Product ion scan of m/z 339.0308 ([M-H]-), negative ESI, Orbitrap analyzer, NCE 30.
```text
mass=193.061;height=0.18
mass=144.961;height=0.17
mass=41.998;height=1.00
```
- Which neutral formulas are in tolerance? C15H14Cl2N2O3 (-0.2 ppm), C8H15F2O10P (+2.9 ppm), C13H13ClN4O3S (-4.7 ppm), C10H7F2N8O2P (-5.0 ppm); 67 CHNOPSFCl formulas within 5 ppm
- What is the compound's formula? C15H14Cl2N2O3
- Diagnostic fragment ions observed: 41.998 = cyanate
- Number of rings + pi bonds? 9
- Proper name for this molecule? N-{3-[(2,5-dichlorobenzoyl)amino]propyl}-2-furamide
- Predicted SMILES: O=C(NCCCNC(=O)c1cc(Cl)ccc1Cl)c1ccco1
